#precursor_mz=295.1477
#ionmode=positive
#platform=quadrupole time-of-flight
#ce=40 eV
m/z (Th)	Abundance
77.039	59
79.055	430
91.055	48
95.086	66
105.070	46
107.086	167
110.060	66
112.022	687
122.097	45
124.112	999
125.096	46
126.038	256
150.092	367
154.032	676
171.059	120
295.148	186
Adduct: [M+H]+
Formula: C15H22N2O2S
Rdbe: 6
Groups: amide; alcohol; pyrrolidine; thiazole
Smiles: n1csc(CCC(=O)N2CCC(O)C23CCCC3)c1C
